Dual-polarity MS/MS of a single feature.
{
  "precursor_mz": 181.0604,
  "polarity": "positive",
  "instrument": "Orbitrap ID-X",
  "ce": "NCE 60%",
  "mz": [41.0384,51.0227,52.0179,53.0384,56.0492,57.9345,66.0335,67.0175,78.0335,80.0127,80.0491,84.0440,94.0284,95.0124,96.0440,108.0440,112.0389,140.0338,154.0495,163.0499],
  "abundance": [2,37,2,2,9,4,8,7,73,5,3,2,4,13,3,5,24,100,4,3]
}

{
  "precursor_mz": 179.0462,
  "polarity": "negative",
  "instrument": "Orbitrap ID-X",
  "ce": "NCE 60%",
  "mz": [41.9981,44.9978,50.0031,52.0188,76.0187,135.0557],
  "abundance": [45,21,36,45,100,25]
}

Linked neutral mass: 180.0531 from 181.0604 as [M+H]+; 180.0535 from 179.0462 as [M-H]-
- Formula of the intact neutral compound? C8H8N2O3
- Give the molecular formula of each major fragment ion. from the [M+H]+ precursor, 108.0440 C6H6NO+; 96.0440 C5H6NO+; 94.0284 C5H4NO+; 80.0491 C5H6N+; 78.0335 C5H4N+
- Canonical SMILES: CNC(=O)c1ccc(C(=O)O)cn1
